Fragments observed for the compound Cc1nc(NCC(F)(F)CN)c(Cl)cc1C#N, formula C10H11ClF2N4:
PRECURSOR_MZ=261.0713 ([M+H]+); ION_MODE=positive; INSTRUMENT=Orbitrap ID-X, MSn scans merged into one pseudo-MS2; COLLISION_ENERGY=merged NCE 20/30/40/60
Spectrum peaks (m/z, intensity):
Product m/z    height
72.9839        5
74.0400        10
94.0462        7
96.9839        7
106.0525       5
123.9948       26
151.0057       8
168.0322       17
180.0323       66
204.0323       5
221.0589       18
224.0386       59
241.0652       14
244.0448       100
261.0713       42
